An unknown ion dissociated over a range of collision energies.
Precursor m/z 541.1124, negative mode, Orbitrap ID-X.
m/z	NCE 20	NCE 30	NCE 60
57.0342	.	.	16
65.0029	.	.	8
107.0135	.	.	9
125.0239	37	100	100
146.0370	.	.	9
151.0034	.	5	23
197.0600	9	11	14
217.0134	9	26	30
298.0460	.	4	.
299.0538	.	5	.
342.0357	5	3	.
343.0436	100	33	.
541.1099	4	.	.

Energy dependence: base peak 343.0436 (C17H11O8-) at low CE -> 125.0239 (C6H5O3-) at high CE.
Anyone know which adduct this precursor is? [M-H]-. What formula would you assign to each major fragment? 343.0436 C17H11O8-; 217.0134 C11H5O5-; 197.0600 C13H9O2-; 151.0034 C7H3O4-; 125.0239 C6H5O3-. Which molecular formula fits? C30H22O10. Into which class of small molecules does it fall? Chalcones and dihydrochalcones. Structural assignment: O=C(c1c(O)cc(O)cc1O)C(c1coc2cc(O)cc(O)c2c1=O)C(c1ccc(O)cc1)c1ccc(O)cc1. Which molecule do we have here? Chamaechromone. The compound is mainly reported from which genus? Stellera.
